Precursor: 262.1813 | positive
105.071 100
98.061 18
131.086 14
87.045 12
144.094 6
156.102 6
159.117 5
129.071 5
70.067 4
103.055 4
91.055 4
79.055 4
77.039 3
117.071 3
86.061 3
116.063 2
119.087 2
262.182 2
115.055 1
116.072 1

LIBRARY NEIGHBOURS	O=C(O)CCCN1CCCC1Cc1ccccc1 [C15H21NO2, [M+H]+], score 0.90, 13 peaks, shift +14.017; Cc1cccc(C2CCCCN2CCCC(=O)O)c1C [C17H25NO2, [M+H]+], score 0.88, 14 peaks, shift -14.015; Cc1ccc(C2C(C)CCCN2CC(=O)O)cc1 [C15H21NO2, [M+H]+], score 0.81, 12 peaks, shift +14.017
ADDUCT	[M+H]+
FORMULA	C16H23NO2
FRAGMENTS	144.094 C11H12+, 131.086 C10H11+, 105.071 C8H9+, 98.061 C5H8NO+, 87.045 C4H7O2+
GROUPS	carboxylic acid; tertiary amine; benzene ring; pyrrolidine
SMILES	Cc1ccc(CC2CCCN2CCCC(=O)O)cc1
INSTRUMENT	Bruker timsTOF Pro 2
COLLISION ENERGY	40 eV
CCS	157.0
